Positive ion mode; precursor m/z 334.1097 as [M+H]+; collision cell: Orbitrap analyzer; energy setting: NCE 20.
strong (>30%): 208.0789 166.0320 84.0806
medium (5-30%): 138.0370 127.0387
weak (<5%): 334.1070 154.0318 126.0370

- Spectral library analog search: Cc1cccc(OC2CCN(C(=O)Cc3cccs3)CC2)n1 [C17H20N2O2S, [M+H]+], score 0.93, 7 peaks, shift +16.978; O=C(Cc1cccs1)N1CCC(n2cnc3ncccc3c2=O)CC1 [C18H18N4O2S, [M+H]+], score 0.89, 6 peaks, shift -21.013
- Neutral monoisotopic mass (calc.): 333.1035
- Which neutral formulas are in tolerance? C18H20FNS2 (+0.9 ppm), C20H16ClN3 (-2.6 ppm), C17H19NO4S (-3.2 ppm), C15H18F3NO2S (+4.2 ppm); 35 CHNOPSFCl formulas within 5 ppm
- Formula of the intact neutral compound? C17H19NO4S
- Elemental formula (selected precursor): C17H20NO4S+
- For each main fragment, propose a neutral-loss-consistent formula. 208.0789 C11H14NOS+, 166.0320 C8H8NOS+, 84.0806 C5H10N+
- Are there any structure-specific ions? 84.0806 = tetrahydropyridinium (piperidine type)
- Anyone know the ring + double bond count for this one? 9
- Structure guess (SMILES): Cc1cc(OC2CCN(C(=O)Cc3ccsc3)CC2)cc(=O)o1
